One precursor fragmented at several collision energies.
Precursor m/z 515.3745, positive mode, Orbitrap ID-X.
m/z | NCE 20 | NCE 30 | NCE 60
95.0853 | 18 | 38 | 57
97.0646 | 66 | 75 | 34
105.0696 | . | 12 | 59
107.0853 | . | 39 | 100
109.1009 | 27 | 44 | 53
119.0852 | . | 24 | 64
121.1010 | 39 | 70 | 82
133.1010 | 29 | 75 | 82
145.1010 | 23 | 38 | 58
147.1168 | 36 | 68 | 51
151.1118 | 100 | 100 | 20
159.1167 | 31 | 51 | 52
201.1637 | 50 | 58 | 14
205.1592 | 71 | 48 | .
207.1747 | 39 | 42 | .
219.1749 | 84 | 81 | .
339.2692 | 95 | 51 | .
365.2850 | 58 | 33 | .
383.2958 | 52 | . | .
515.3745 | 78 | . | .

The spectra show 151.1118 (C10H15O+) as the strongest signal at low energy, with 107.0853 (C8H11+) taking its place at high energy.
{"adduct": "[M+H-H2O]+", "fragments": "383.2958 C26H39O2+, 365.2850 C26H37O+, 339.2692 C24H35O+, 219.1749 C15H23O+, 207.1747 C14H23O+, 205.1592 C14H21O+, 201.1637 C15H21+, 159.1167 C12H15+", "formula": "C32H52O6", "smiles": "CC(=O)OC(C(O)CC(C)C1=C2CC(O)C3C4(C)CCC(=O)C(C)(C)C4CCC3(C)C2(C)CC1)C(C)(C)O", "name": "alisol A 24-acetate", "reported_from": "Phellodendron amurense, Alisma plantago-aquatica"}
